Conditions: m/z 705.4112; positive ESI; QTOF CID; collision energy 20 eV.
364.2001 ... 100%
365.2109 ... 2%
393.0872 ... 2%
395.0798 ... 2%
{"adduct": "[2M+Na]+", "formula": "C20H27N3O2", "fragments": "364.2001 C20H27N3NaO2+", "rdbe": "9"}
